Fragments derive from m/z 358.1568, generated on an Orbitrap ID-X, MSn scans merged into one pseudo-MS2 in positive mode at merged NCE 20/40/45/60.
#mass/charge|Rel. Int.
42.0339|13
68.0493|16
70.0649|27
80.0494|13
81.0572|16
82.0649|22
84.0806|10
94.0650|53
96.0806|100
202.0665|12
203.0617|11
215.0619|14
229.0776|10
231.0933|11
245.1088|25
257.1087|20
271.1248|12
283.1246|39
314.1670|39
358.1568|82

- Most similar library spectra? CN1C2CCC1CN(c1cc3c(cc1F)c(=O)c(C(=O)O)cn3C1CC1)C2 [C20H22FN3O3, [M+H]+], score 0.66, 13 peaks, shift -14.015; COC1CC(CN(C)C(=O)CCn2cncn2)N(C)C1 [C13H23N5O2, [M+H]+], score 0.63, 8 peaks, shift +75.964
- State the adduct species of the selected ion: [M+H]+
- Possible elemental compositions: C19H20FN3O3 (+1.8 ppm), C14H24ClN7S (-2.0 ppm), C16H27ClF3NS (-2.7 ppm); 34 CHNOPSFCl formulas within 5 ppm
- Assigned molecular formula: C19H20FN3O3
- Peak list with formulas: 314.1670 C18H21FN3O+, 283.1246 C17H16FN2O+, 257.1087 C15H14FN2O+, 245.1088 C14H14FN2O+, 96.0806 C6H10N+, 94.0650 C6H8N+, 82.0649 C5H8N+, 70.0649 C4H8N+
- Diagnostic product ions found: 70.0649 = pyrrolinium (proline/pyrrolidine immonium)
- Compound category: Organoheterocyclic compounds > Quinolines and derivatives > Quinoline carboxylic acids
- Which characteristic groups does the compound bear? carboxylic acid, tertiary amine, aniline nitrogen, benzene ring, pyridine, piperazine, pyrrolidine
- 2D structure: CN1CC2CC1CN2c1cc2c(cc1F)c(=O)c(C(=O)O)cn2C1CC1
- Identified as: Danofloxacin
